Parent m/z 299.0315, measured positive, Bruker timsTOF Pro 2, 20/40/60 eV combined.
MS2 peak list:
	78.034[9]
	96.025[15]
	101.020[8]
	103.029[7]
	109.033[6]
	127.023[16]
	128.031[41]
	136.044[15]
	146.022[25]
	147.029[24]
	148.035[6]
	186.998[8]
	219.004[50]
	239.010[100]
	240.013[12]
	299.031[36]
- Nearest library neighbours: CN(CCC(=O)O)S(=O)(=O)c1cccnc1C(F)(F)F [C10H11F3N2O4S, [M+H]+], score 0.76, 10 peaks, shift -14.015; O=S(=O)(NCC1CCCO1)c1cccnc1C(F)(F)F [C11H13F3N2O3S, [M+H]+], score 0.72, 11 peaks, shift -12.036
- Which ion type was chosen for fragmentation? [M+H]+
- Candidate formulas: C10H5F3N6S (-2.1 ppm), C9H9F3N2O4S (+2.4 ppm), C6H14Cl2F2N4OS (+3.0 ppm), C20H4F2O (+4.0 ppm), C10H12ClFO7 (-4.5 ppm); 79 CHNOPSFCl formulas within 10 ppm
- Which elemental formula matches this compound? C9H9F3N2O4S
- State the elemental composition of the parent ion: C9H10F3N2O4S+
- Substructure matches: carboxylic acid, sulfonamide, pyridine, trifluoromethyl
- Deduced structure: c1(C(F)(F)F)ncccc1S(=O)(=O)NCCC(=O)O
- Proposed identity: 3-[2-(trifluoromethyl)pyridine-3-sulfonamido]propanoic acid
